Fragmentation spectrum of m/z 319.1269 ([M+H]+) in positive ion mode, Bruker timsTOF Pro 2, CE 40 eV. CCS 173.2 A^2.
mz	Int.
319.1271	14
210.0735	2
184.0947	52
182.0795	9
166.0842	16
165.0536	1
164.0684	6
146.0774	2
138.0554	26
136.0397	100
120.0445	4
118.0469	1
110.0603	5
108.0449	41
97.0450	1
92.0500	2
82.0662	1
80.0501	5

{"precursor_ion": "C14H18F3N2O3+", "formula": "C14H17F3N2O3", "rdbe": "6", "name": "5-[4-(hydroxymethyl)-4-(trifluoromethyl)piperidine-1-carbonyl]-4-methyl-1,2-dihydropyridin-2-one", "smiles": "Cc1cc(=O)[nH]cc1C(=O)N1CCC(CO)(C(F)(F)F)CC1"}
